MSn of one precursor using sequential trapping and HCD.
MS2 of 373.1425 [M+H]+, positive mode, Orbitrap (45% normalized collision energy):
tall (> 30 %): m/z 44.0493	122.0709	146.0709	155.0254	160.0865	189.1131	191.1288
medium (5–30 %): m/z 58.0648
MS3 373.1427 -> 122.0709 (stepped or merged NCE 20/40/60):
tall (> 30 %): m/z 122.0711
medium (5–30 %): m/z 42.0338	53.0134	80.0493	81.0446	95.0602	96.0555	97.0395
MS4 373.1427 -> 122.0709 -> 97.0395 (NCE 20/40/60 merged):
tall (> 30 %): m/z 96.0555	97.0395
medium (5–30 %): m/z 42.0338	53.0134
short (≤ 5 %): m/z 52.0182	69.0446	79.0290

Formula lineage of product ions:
C19H22ClN4O2+ -(C13H14ClNO2)-> C6H8N3+
Which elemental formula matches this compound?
C19H21ClN4O2
Give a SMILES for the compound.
Cc1cc(OCC(=O)N2CC3CN(c4ncccn4)CC3C2)ccc1Cl
